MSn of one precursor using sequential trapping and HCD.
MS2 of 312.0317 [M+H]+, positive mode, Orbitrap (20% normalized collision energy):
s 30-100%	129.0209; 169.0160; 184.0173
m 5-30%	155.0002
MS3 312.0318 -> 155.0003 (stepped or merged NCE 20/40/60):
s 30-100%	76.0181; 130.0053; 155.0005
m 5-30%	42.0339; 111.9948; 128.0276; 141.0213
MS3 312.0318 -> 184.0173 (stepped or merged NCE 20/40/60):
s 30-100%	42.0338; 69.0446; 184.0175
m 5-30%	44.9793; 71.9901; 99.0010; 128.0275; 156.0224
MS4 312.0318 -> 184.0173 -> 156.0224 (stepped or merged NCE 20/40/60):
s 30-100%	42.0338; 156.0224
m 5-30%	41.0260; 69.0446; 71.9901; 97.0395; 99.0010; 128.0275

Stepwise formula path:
C11H11ClN5O2S+ -(C5H7N3OS)-> C6H4ClN2O+
C11H11ClN5O2S+ -(C5H5ClN2)-> C6H6N3O2S+ -(CO)-> C5H6N3OS+
FORMULA	C11H10ClN5O2S
SMILES	Cc1n[nH]c(SCC(=O)Nc2ccc(Cl)cn2)nc1=O
